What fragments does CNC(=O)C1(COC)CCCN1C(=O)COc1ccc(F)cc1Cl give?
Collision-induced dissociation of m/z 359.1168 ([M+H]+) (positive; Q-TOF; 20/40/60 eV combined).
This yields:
          mz norm. int. %
-------------------------
     95.0295            6
     96.0813            7
     97.0888           10
    112.0761            9
    114.0917           31
    124.0763           33
    128.9907           10
    159.0013           18
    272.0855           10
    300.0800          100
    327.0914           25
    328.0853            7
CCS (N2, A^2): 175.8
